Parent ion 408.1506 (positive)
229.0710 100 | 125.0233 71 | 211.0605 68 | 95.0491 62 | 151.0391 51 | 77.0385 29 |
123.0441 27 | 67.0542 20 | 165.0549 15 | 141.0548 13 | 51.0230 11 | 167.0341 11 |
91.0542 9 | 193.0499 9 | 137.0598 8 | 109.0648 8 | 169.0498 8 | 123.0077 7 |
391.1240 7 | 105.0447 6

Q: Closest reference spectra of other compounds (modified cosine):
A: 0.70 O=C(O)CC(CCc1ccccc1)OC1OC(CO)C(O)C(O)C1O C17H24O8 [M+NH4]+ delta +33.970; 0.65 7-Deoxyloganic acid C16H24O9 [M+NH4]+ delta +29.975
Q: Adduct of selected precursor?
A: [M+NH4]+
Q: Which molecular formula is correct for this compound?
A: C16H22O11
Q: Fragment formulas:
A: 229.0710 C10H13O6+, 211.0605 C10H11O5+, 125.0233 C6H5O3+
Q: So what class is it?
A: Organic oxygen compounds / Organooxygen compounds
Q: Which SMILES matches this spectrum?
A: OC1C(CO)OC(OC2OC=C(C(=O)O)C3CC(=O)OC(C)C23)C(O)C1O
Q: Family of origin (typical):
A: Oleaceae
Q: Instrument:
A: Orbitrap ID-X, MSn scans merged into one pseudo-MS2
Q: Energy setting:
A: NCE 15/20/40/60 merged
